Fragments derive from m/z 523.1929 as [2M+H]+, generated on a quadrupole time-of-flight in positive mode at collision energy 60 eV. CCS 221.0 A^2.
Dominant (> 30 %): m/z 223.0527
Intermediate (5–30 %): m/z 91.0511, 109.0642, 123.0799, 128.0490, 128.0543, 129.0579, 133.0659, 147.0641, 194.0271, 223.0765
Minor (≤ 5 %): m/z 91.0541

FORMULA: C13H15N3OS
PRECURSOR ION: C26H31N6O2S2+
SMILES: CC(C)NC(=O)Cc1csc(-c2ccccn2)n1
